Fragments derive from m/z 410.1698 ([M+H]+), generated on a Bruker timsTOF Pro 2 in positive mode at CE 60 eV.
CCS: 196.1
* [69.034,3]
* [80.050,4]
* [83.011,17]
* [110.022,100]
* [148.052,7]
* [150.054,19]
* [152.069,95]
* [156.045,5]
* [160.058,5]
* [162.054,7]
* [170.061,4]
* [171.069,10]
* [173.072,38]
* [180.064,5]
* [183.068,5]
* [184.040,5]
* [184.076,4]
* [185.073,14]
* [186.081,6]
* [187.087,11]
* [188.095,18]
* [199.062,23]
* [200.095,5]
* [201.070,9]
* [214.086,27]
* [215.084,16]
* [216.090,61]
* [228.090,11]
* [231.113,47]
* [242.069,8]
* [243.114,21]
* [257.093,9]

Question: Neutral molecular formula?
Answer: C20H22F3N3O3
Question: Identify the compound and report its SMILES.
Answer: COc1cc(OC)cc(-c2cccc(NC(=O)C3CCN(CC(F)(F)F)C3)n2)c1
